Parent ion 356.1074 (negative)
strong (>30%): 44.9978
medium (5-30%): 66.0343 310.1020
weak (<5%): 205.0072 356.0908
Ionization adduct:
[M+HCOO]-
Composition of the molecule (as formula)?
C17H17N3OS
Give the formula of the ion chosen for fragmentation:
C18H18N3O3S-
Major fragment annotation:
310.1020 C17H16N3OS-; 66.0343 C4H4N-
Putative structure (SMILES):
O=C(CC(c1ccsc1)n1cccc1)NCc1ccccn1
State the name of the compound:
EiM08-39258
Instrument:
Orbitrap ID-X
Energy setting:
merged NCE 15/20/60
